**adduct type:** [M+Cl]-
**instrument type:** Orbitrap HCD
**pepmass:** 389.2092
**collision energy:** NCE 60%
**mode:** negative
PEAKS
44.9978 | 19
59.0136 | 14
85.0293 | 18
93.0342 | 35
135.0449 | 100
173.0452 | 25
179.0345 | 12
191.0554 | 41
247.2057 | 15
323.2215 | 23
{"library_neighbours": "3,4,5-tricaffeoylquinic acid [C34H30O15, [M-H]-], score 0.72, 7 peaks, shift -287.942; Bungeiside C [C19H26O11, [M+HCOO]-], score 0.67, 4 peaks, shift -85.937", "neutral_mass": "354.2406", "formula": "C20H34O5", "precursor_ion": "C20H34ClO5-", "diagnostic_ions": "59.0136 = acetate or sugar cross-ring ion", "class": "Diterpenoids", "smiles": "CC1CCC2(CO)C(C(=O)O)=CCCC2C1(C)CCC(CO)CCO"}
